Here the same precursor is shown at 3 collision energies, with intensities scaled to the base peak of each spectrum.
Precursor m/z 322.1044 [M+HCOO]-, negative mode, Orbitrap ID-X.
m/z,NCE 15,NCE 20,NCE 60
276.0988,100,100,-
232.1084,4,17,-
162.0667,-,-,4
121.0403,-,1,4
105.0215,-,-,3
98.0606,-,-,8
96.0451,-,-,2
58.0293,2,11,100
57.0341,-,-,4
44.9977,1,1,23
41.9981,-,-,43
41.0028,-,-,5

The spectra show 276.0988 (C13H14N3O4-) as the strongest signal at low energy, with 58.0293 (C2H4NO-) taking its place at high energy.
- Assign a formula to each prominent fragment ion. 276.0988 C13H14N3O4-, 232.1084 C12H14N3O2-, 58.0293 C2H4NO-, 44.9977 CHO2-, 41.9981 CNO-
- Elemental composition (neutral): C13H15N3O4
- Predicted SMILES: CC(=O)NC1CCN(C(=O)c2ccc(C(=O)O)nc2)C1
